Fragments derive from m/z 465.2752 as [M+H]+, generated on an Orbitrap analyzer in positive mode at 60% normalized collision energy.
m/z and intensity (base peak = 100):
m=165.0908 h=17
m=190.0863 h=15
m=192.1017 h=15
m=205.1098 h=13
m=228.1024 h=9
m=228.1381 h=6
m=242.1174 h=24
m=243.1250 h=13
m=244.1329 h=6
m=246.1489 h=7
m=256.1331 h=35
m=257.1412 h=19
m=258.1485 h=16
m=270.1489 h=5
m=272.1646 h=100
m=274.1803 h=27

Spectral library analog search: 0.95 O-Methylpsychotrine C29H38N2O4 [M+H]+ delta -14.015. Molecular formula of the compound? C28H36N2O4. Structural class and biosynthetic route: Alkaloids; Tyrosine alkaloids; Isoquinoline alkaloids. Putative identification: Psychotrine. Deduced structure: CCC1CN2CCc3cc(OC)c(OC)cc3C2CC1CC1=NCCc2cc(O)c(OC)cc21.
